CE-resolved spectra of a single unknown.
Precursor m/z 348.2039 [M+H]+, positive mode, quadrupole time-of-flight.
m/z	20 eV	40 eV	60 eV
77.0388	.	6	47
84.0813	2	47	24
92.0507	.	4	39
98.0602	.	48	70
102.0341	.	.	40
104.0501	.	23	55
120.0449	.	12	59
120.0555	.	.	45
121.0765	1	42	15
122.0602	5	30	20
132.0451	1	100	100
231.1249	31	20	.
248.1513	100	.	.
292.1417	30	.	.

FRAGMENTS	292.1417 C13H18N5O3+, 248.1513 C12H18N5O+, 231.1249 C12H15N4O+, 120.0555 C6H6N3+, 98.0602 C5H8NO+, 92.0507 C6H6N+, 84.0813 C5H10N+, 77.0388 C6H5+
FORMULA	C17H25N5O3
SMILES	CC(C)(CNC(=O)OC(C)(C)C)NC(=O)Cn1nnc2ccccc21
NAME	tert-butyl N-{2-[2-(1H-1,2,3-benzotriazol-1-yl)acetamido]-2-methylpropyl}carbamate
